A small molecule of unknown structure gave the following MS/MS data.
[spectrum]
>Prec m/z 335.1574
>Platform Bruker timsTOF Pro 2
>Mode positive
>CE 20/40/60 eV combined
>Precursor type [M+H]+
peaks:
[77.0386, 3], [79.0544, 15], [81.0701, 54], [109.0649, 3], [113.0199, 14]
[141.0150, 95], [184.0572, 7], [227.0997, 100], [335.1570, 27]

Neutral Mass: 334.1493
Fragments: 227.0997 C11H13F2N2O+, 141.0150 C7H3F2O+, 81.0701 C6H9+
Diagnostic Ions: 77.0386 = phenyl
Formula: C18H20F2N2O2
Rdbe: 9
Smiles: C(=O)(c1ccc(F)cc1F)N1CCN(C(=O)C2CC=CCC2)CC1
